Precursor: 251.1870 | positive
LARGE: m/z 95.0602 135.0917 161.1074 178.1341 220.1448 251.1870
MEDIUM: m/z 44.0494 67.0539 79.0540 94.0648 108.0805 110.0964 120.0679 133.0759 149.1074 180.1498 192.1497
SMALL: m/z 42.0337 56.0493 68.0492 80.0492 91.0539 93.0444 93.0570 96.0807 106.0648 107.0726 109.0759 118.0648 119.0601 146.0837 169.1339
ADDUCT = [M+H]+
NEUTRAL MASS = 250.1794
CANDIDATE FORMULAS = C13H22N4O (+1.4 ppm), C10H23FN4O2 (-3.1 ppm)
FORMULA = C13H22N4O
GROUPS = amide; tertiary amine; piperidine; pyrazole
SMILES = CC(=O)NCC1CCCN(C)C1c1cnn(C)c1
INSTRUMENT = Orbitrap ID-X
COLLISION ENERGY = NCE 20/30/60 merged
